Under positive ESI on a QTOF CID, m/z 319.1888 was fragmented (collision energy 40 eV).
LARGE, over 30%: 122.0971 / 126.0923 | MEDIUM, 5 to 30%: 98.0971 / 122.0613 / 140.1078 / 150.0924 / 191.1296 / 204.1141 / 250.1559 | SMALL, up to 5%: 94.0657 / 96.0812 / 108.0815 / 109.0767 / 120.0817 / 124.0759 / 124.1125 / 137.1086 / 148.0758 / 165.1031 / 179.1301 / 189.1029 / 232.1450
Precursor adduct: [M+H]+
Provide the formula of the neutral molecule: C15H22N6O2
Compound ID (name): 3-[(3-cyclopropyl-1,2,4-oxadiazol-5-yl)methyl]-1-[2-(1H-1,2,4-triazol-1-yl)ethyl]piperidin-3-ol
Compound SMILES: OC1(Cc2nc(C3CC3)no2)CCCN(CCn2cncn2)C1
